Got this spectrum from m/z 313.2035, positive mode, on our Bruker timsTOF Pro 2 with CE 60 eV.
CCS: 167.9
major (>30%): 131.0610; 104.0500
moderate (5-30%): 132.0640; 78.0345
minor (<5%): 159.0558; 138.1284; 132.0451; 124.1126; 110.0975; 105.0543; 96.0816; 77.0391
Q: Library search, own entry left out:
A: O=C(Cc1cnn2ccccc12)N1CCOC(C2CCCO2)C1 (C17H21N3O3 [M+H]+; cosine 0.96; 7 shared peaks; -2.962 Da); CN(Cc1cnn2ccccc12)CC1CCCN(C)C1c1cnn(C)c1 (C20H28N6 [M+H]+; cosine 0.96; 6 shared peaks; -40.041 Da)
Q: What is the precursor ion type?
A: [M+H]+
Q: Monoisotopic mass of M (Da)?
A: 312.1950
Q: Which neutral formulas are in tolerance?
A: C15H25FN4O2 (+0.2 ppm), C18H24N4O (+3.9 ppm), C14H30ClFN2O2 (-5.6 ppm), C15H28N4OS (-6.9 ppm); 18 CHNOPSFCl formulas within 10 ppm
Q: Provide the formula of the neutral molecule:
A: C18H24N4O
Q: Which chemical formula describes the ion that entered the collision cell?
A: C18H25N4O+
Q: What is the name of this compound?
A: 2-{pyrazolo[1,5-a]pyridin-3-yl}-1-[3-(pyrrolidin-2-yl)piperidin-1-yl]ethan-1-one
Q: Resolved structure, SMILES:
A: c1nn2ccccc2c1CC(=O)N1CCCC(C2CCCN2)C1
